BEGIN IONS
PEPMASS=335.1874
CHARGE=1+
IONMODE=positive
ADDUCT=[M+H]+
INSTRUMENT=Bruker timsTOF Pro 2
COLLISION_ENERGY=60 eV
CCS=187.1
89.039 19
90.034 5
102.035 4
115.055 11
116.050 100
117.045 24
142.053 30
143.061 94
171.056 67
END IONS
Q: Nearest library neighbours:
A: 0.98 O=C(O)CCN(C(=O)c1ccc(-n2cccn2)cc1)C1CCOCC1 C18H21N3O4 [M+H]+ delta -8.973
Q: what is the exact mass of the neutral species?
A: 334.1794
Q: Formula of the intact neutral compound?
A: C20H22N4O
Q: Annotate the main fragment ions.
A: 171.056 C10H7N2O+, 143.061 C9H7N2+, 142.053 C9H6N2+, 116.050 C8H6N+, 115.055 C9H7+, 102.035 C7H4N+, 90.034 C6H4N+, 89.039 C7H5+
Q: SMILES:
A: c1(C(=O)NCC(c2ccccc2)N(C)C)ccc(-n2cccn2)cc1
